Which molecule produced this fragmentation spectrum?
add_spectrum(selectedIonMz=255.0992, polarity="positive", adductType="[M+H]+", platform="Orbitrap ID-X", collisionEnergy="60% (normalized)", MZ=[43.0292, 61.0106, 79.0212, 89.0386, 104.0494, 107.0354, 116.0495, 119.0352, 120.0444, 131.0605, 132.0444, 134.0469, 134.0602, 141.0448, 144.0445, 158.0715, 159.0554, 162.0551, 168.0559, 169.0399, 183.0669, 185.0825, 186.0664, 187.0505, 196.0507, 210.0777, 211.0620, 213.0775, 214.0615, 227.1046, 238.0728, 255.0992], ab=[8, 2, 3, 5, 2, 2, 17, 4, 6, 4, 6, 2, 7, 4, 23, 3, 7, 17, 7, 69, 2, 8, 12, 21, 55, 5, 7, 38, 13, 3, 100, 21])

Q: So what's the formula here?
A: C12H10N6O
Q: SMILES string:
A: c1(N)nc(N)c2nc(-c3cccc(O)c3)cnc2n1
